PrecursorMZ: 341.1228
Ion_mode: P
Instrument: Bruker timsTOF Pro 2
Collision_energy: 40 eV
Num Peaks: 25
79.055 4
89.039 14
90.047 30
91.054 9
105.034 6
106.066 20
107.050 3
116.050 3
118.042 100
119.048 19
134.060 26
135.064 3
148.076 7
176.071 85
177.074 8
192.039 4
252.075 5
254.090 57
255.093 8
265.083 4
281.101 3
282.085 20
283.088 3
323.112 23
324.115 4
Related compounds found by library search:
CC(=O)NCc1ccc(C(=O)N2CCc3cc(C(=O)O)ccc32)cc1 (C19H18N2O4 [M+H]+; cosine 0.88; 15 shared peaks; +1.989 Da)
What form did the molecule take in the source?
[M+H]+
Give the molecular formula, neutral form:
C15H15F3N4O2
Determine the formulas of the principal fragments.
323.112 C15H14F3N4O+; 282.085 C13H11F3N3O+; 254.090 C12H11F3N3+; 176.071 C10H10NO2+; 148.076 C9H10NO+; 134.060 C8H8NO+; 106.066 C7H8N+; 89.039 C7H5+
What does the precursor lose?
H2O (water) to 323.112
Identify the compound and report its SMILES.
CC(=O)NCc1ccc(C(=O)Nc2cc(C(F)(F)F)n(C)n2)cc1
Molecule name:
4-(acetamidomethyl)-N-[1-methyl-5-(trifluoromethyl)-1H-pyrazol-3-yl]benzamide
